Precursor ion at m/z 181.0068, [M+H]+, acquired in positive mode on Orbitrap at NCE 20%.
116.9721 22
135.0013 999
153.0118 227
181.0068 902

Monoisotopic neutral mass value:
179.9993
Elemental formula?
C7H4N2O2S
Determine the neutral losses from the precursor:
CO (carbon monoxide) to 153.0118; CH2O2 (formic acid (or H2O + CO)) to 135.0013
functional_groups:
carboxylic acid; thiophene; pyrimidine
Name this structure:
thieno[2,3-d]pyrimidine-4-carboxylic acid
Propose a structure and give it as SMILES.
O=C(O)c1ncnc2sccc12
